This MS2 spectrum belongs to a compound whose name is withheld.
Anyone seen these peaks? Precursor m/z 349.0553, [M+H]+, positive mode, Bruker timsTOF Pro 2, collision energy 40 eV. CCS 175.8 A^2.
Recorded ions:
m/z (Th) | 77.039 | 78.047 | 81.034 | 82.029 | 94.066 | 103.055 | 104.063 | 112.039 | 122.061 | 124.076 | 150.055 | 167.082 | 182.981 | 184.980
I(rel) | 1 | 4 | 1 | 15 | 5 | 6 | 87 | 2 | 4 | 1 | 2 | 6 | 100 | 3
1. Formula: C16H17BrN2O2
2. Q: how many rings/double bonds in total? 9
3. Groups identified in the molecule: amide, benzene ring, aryl bromide
4. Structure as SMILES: Cc1cc(C2(C(=O)NC(C)c3ccc(Br)cc3)CC2)on1
